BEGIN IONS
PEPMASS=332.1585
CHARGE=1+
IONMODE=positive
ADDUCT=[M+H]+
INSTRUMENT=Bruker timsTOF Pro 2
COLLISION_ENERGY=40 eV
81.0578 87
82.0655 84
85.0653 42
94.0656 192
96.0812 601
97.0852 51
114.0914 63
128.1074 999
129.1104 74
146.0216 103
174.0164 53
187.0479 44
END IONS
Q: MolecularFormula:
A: C15H20F3N3O2
Q: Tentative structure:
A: COC1CC(CN(C)C(=O)c2ccc(C(F)(F)F)cn2)N(C)C1
Q: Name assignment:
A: N-{[(2S,4S)-4-methoxy-1-methylpyrrolidin-2-yl]methyl}-N-methyl-5-(trifluoromethyl)pyridine-2-carboxamide
